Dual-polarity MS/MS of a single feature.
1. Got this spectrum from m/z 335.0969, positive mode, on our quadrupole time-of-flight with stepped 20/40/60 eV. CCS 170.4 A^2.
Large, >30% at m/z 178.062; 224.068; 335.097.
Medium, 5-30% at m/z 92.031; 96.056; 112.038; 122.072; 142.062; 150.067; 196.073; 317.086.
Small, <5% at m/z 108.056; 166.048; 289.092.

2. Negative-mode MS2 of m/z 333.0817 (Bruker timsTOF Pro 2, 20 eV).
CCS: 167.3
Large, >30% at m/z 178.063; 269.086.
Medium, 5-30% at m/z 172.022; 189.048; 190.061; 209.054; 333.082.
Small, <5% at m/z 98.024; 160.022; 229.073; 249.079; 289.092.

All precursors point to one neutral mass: 334.0896 from 335.0969 as [M+H]+; 334.0890 from 333.0817 as [M-H]-.
FORMULA: C12H13F3N4O4
FRAGMENTS: from the [M-H]- precursor, 269.086 C11H11F2N4O2-; 209.054 C7H8F3N2O2-; 190.061 C9H8N3O2-; 189.048 C7H7F2N2O2-; 178.063 C8H8N3O2-
SMILES: O=C(O)Cn1ccc(NC(=O)C2CC(=O)N(CC(F)(F)F)C2)n1
NAME: 2-{3-[5-oxo-1-(2,2,2-trifluoroethyl)pyrrolidine-3-amido]-1H-pyrazol-1-yl}acetic acid
